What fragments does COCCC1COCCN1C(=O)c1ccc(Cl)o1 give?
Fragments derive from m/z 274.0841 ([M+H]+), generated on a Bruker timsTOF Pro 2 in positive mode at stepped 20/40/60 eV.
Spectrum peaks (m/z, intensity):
major (above 30% of base peak): 128.974 [C5H2ClO2+] 242.059 [C11H13ClNO3+]
moderate (5-30%): 72.985 [C3H2Cl+] 214.027 [C9H9ClNO3+]
minor (below 5%): 100.979 [C4H2ClO+] 274.084 [C12H17ClNO4+]
